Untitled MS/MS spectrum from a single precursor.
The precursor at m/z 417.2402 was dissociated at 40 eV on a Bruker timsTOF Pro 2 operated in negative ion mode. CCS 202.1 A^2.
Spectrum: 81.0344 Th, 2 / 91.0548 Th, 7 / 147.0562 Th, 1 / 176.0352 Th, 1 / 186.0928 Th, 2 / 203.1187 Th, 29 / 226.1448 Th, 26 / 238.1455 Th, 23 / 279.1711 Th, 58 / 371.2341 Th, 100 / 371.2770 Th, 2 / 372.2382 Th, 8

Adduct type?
[M+HCOO]-
Candidate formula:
C22H32N2O3
Resolved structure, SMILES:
C1(CNC(=O)C2CCCN2Cc2ccccc2)CCC2(CCOCC2)C1O
